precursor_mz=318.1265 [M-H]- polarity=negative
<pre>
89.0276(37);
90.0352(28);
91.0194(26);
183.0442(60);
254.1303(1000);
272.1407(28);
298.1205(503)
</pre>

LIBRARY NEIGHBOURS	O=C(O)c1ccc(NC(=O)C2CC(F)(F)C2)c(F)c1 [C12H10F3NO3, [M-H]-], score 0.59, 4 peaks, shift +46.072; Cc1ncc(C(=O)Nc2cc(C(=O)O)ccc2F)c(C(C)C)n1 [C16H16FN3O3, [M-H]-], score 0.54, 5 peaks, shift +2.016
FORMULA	C16H18FN3O3
FRAGMENTS	298.1205 C16H16N3O3-, 254.1303 C15H16N3O-, 89.0276 C6H3N-
NAME	4-fluoro-3-[1-(pentan-3-yl)-1H-pyrazole-5-amido]benzoic acid
SMILES	CCC(CC)n1nccc1C(=O)Nc1cc(C(=O)O)ccc1F
INSTRUMENT	Bruker timsTOF Pro 2
COLLISION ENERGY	20/40/60 eV combined
CCS	174.2
